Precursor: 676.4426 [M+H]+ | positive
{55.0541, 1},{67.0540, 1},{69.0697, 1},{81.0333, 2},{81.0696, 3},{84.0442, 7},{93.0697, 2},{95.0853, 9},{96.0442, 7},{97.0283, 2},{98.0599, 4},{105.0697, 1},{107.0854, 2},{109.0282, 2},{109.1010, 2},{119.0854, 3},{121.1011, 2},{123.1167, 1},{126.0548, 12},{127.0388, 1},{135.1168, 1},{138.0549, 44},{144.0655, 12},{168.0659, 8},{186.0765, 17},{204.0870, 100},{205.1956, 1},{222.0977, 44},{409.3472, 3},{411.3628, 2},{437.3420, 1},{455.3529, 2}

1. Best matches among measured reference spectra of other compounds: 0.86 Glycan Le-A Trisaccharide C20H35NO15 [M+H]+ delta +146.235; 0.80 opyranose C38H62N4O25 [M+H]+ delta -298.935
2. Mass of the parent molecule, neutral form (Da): 675.4346
3. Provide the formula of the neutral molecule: C38H61NO9
4. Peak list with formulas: 222.0977 C8H16NO6+, 204.0870 C8H14NO5+, 186.0765 C8H12NO4+, 144.0655 C6H10NO3+, 138.0549 C7H8NO2+
5. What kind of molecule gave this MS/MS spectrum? Terpene glycosides
6. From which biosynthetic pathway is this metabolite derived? Terpenoids; Triterpenoids; Oleanane triterpenoids
7. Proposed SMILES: CC(=O)NC1C(OC2CCC3(C)C(CCC4(C)C3CC=C3C5CC(C)(C)CCC5(C(=O)O)C(O)CC34C)C2(C)C)OC(CO)C(O)C1O
8. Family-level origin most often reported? Fabaceae
9. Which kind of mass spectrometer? Orbitrap ID-X
10. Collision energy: stepped or merged NCE 15/20/60
